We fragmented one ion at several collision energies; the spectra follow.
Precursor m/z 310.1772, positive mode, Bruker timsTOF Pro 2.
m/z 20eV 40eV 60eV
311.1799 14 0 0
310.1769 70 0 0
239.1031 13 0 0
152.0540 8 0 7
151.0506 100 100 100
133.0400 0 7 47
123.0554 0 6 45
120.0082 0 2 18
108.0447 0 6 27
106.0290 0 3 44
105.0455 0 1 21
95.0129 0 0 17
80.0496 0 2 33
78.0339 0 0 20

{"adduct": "[M+H]+", "fragments": "239.1031 C11H15N2O4+, 151.0506 C7H7N2O2+, 133.0400 C7H5N2O+, 123.0554 C6H7N2O+, 120.0082 C6H2NO2+, 108.0447 C6H6NO+, 106.0290 C6H4NO+, 105.0455 C6H5N2+", "formula": "C15H23N3O4", "smiles": "Cn1cc(C(N)=O)cc1C(=O)N1CC(COC)OC(C)(C)C1"}
